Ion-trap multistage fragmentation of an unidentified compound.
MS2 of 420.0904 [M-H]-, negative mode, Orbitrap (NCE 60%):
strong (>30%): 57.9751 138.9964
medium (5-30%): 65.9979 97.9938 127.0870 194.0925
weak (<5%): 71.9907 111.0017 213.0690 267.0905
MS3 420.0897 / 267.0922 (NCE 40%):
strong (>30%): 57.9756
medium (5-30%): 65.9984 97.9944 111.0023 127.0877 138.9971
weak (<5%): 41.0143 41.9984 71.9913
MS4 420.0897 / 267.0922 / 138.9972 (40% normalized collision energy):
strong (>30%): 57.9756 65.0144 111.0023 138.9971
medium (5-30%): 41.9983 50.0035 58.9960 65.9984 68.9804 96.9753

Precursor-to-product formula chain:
C18H19ClN5O3S-, minus C7H4ClNO gives C11H15N4O2S-, minus C6H12N2O gives C5H3N2OS-
- Candidate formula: C18H20ClN5O3S
- Proposed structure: C(N)(=O)C1CCN(C(=O)Cc2csc(NC(=O)Nc3ccc(Cl)cc3)n2)CC1
- What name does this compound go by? 1-[2-(2-{[(4-CHLOROPHENYL)CARBAMOYL]AMINO}-1,3-THIAZOL-4-YL)ACETYL]PIPERIDINE-4-CARBOXAMIDE
